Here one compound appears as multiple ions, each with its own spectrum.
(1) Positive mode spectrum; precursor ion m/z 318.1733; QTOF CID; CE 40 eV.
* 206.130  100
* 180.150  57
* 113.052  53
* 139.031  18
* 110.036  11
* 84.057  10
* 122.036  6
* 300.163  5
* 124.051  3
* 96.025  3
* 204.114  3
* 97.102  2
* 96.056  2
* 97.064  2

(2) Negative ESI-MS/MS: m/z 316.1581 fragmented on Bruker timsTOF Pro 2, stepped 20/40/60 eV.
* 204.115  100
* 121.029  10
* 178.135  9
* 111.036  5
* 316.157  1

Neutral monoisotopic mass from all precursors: 317.1660 from 318.1733 as [M+H]+; 317.1654 from 316.1581 as [M-H]-.
Give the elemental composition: C16H20FN5O
Which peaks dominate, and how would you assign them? from the [M+H]+ precursor, 206.130 C11H16N3O+; 139.031 C6H4FN2O+; 113.052 C5H6FN2+; 110.036 C4H4N3O+; 84.057 C3H6N3+
Proposed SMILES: O=C(Nc1cncc(F)c1)Nc1cc(CC2CCCCC2)n[nH]1
